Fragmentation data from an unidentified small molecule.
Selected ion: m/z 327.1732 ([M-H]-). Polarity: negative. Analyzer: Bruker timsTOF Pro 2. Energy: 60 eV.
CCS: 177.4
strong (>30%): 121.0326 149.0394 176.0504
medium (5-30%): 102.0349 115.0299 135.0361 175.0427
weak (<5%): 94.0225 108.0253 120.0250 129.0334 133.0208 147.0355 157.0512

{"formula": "C17H21FN6", "smiles": "CCCn1nc(C)c(CNc2ccc(F)c(-c3nc[nH]n3)c2)c1C", "name": "N-[(3,5-dimethyl-1-propyl-1H-pyrazol-4-yl)methyl]-4-fluoro-3-(1H-1,2,4-triazol-3-yl)aniline"}
